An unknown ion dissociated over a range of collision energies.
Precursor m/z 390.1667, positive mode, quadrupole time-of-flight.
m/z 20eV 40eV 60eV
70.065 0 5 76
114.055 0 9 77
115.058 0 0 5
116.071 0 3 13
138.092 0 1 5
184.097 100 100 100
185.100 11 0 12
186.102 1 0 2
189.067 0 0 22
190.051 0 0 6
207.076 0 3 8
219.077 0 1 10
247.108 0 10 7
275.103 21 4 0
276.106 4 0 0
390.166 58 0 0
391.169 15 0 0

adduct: [M+H]+
fragments: 275.103 C14H15N2O4+; 247.108 C13H15N2O3+; 189.067 C10H9N2O2+; 184.097 C9H14NO3+; 116.071 C5H10NO2+; 114.055 C5H8NO2+; 70.065 C4H8N+
formula: C19H23N3O6
smiles: C(=O)(O)C1CCCN1C(=O)CCCn1cnc2cc(OC)c(OC)cc2c1=O
